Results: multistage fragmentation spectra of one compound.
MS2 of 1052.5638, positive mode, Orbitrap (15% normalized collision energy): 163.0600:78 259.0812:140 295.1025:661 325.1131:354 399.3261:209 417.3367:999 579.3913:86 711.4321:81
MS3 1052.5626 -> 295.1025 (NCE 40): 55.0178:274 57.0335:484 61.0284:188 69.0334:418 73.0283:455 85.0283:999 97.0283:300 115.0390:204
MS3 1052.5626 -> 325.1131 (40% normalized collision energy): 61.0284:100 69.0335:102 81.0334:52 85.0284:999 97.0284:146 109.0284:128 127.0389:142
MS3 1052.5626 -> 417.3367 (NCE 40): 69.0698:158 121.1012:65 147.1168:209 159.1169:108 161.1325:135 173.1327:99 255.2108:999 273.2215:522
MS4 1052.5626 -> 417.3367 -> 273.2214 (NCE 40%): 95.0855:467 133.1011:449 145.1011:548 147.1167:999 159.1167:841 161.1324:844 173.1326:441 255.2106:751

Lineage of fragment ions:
C50H86NO22+ -(C23H41NO19)-> C27H45O3+ -(C8H16O2)-> C19H29O+
{"adduct": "[M+NH4]+", "formula": "C50H82O22", "class": "Steroidal glycosides", "smiles": "CC1CCC2(OC1)OC1CC3C4CCC5CC(OC6OC(CO)C(OC7OC(COC8OCC(O)C(O)C8O)C(OC8OC(CO)C(O)C(O)C8O)C(O)C7O)C(O)C6O)CCC5(C)C4CCC3(C)C1C2C", "reported_from": "Asparagus filicinus"}
